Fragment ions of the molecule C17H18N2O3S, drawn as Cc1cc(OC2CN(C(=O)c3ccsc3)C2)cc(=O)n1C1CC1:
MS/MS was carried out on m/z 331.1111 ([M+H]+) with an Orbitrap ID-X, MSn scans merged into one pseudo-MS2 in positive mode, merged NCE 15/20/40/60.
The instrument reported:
Low [<5%]: m/z 82.9948 [C4H3S+], 166.0861 [C9H12NO2+], 276.0686
Mid [5-30%]: m/z 110.0057 [C5H4NS+], 136.0214 [C7H6NS+], 166.0319 [C8H8NOS+], 178.0861 [C10H12NO2+], 204.1017 [C12H14NO2+]
High [>30%]: m/z 110.9896 [C5H3OS+], 331.1102 [C17H19N2O3S+]
